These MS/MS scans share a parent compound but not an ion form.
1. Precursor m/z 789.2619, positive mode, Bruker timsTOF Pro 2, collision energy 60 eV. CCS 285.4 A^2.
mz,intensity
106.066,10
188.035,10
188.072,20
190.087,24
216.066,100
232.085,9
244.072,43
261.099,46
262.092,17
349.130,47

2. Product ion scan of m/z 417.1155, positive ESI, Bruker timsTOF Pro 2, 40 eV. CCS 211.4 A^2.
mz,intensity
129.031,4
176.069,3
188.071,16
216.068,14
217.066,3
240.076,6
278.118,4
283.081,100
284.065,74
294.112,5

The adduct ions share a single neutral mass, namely 394.1273 from 789.2619 as [2M+H]+; 394.1263 from 417.1155 as [M+Na]+.
Determine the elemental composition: C20H18N4O5. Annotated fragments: from the [2M+H]+ precursor, 349.130 C19H17N4O3+, 261.099 C12H13N4O3+, 244.072 C12H10N3O3+, 106.066 C7H8N+. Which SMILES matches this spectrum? Cc1c(C(=O)NC(C(=O)O)c2ccccc2)nnn1-c1ccc2c(c1)OCCO2. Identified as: 2-{[1-(2,3-dihydro-1,4-benzodioxin-6-yl)-5-methyl-1H-1,2,3-triazol-4-yl]formamido}-2-phenylacetic acid.
